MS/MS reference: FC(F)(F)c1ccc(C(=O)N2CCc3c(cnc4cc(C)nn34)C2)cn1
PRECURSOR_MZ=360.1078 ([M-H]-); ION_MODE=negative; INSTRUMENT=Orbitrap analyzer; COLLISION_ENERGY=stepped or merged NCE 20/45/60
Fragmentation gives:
'41.9979': 0.29 "CNO-" / '68.9950': 0.17 "CF3-"
'76.0186': 0.06 "C5H2N-" / '132.0557': 0.09 "C7H6N3-"
'136.9973': 0.07 / '146.0211': 0.57 "C6H3F3N-"
'152.0076': 0.12 / '170.0710': 0.10 "C10H8N3-"
'185.0818': 0.16 "C10H9N4-" / '189.0272': 0.07
'314.0779': 0.33 / '360.1063': 1.00 "C17H13F3N5O-"
